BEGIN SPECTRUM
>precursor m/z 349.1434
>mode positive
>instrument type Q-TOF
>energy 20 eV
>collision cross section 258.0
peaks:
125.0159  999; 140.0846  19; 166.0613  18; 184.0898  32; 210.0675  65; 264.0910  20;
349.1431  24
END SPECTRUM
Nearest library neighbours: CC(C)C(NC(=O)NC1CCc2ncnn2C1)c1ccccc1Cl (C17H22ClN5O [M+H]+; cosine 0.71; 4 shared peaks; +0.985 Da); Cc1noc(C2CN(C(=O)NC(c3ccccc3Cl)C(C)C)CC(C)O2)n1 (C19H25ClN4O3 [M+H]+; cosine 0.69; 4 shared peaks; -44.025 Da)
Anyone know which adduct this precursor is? [M+H]+
What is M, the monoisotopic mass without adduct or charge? 348.1353
Which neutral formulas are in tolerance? C17H21ClN4O2 (+2.4 ppm), C9H26Cl2N8S (-4.9 ppm), C22H21ClN2 (-9.2 ppm); 81 CHNOPSFCl formulas within 10 ppm
Molecular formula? C17H21ClN4O2
Assigned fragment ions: 210.0675 C11H13ClNO+, 184.0898 C10H15ClN+, 125.0159 C7H6Cl+
Identity: 1-[(3-chlorophenyl)methyl]-3-[(3-cyclopropyl-1,2,4-oxadiazol-5-yl)methyl]-1-(propan-2-yl)urea
Can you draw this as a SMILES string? CC(C)N(Cc1cccc(Cl)c1)C(=O)NCc1nc(C2CC2)no1
